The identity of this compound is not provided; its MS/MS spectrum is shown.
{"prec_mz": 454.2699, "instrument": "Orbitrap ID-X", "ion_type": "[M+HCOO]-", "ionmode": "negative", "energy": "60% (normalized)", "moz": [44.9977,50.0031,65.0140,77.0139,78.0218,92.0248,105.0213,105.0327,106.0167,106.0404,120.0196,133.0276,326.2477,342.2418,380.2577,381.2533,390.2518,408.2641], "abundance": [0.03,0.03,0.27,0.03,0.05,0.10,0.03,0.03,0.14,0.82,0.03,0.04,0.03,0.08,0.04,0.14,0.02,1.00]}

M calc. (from [M+HCOO]-): 454.2699 - 44.9982 = 409.2717 Da
Accurate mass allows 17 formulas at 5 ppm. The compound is C25H35N3O2 (-3.0 ppm, 10 rings plus double bonds).
Sub-formulas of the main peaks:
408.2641 C25H34N3O2-, loss of formic acid from the adduct (CH2O2)
381.2533 C24H33N2O2-, loss of C2H3NO2
106.0404 C5H4N3-, loss of C21H32O4
106.0167 C5H2N2O-, loss of C21H34NO3
65.0140 C3HN2-, loss of C23H35NO4
Substructures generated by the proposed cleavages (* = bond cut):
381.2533 *c1cnn(CC(=O)C2CCC3C4CCC5CC(C)(O)CCC5C4CCC23C)c1
106.0404 *Cn1cc(C#N)cn1
106.0167 *C(=O)Cn1cc(*)cn1
65.0140 *c1cnn(*)c1
Here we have Zuranolone, C25H35N3O2, whose SMILES is CC1(O)CCC2C(CCC3C2CCC2(C)C(C(=O)Cn4cc(C#N)cn4)CCC32)C1.
